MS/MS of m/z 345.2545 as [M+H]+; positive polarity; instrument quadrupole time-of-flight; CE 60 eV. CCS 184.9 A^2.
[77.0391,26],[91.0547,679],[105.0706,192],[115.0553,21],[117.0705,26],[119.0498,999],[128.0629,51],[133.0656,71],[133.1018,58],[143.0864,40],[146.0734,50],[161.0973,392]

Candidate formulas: C18H33FN2O3 (-0.9 ppm), C21H32N2O2 (+2.5 ppm), C11H30F2N8O2 (+3.6 ppm); 14 CHNOPSFCl formulas within 10 ppm. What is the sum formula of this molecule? C21H32N2O2. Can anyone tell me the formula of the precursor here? C21H33N2O2+. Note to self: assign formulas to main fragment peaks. 161.0973 C11H13O+; 133.0656 C9H9O+; 119.0498 C8H7O+; 105.0706 C8H9+; 91.0547 C7H7+. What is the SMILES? CC(C)C(=O)NCC1CCCN(Cc2cccc3c2OC(C)(C)C3)C1.
